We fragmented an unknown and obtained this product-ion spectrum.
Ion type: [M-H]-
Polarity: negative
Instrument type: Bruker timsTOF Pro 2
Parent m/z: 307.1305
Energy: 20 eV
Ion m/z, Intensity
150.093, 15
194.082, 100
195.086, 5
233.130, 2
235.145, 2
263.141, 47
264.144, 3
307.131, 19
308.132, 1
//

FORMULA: C15H20N2O5
SMILES: CC(C)Cc1cc(C(=O)N2CCOCC2C(=O)O)cc(O)n1
